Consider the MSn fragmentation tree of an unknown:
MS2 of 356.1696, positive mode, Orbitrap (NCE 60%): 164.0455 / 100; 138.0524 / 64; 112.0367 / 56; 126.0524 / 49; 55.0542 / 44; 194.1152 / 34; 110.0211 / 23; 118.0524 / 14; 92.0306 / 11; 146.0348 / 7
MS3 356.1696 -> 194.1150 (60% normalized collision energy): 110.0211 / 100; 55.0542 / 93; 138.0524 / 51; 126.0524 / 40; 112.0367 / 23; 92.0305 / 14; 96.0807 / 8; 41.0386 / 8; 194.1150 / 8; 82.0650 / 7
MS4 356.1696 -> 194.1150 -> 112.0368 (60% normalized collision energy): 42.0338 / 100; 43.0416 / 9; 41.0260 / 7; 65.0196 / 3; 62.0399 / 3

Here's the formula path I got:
C16H21F3N5O+ -(C7H6N4O)-> C9H15F3N+ -(C6H10)-> C3H5F3N+
Q: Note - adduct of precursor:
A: [M+H]+
Q: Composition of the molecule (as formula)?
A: C16H20F3N5O
Q: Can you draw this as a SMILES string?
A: CC(NC(=O)c1cc2ncccn2n1)C1CCN(CC(F)(F)F)CC1
Q: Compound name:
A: N-{1-[1-(2,2,2-trifluoroethyl)piperidin-4-yl]ethyl}pyrazolo[1,5-a]pyrimidine-2-carboxamide
